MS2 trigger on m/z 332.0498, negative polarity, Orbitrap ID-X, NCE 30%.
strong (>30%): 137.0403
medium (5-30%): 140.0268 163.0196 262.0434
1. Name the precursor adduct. [M-H]-
2. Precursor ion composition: C17H12ClFNO3-
3. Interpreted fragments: 262.0434 C17H9ClN-, 140.0268 C7H7ClN-, 137.0403 C8H6FO-
4. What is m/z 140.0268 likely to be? C7H7ClN-
5. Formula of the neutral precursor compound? C17H13ClFNO3
6. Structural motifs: amide; ketone; benzene ring; aryl fluoride; aryl chloride
7. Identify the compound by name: SEC inhibitor KL-2
8. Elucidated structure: Cc1ccc(Cl)cc1NC(=O)C(=O)C=C(O)c1ccc(F)cc1
